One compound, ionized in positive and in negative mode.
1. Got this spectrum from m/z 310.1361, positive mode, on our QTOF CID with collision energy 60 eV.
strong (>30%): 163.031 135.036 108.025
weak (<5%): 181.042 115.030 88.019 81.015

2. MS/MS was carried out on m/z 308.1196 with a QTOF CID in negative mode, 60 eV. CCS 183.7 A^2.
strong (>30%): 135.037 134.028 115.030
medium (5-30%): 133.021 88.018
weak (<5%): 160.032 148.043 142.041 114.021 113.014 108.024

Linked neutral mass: 309.1288 from 310.1361 as [M+H]+, 309.1269 from 308.1196 as [M-H]-
Formula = C18H16FN3O
Fragments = from the [M-H]- precursor, 135.037 C7H4FN2-, 134.028 C7H3FN2-, 133.021 C7H2FN2-, 115.030 C7H3N2-, 114.021 C7H2N2-
Name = 5-fluoro-4-(3-phenylpyrrolidine-1-carbonyl)-1H-1,3-benzodiazole
Smiles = O=C(c1c(F)ccc2[nH]cnc12)N1CCC(c2ccccc2)C1
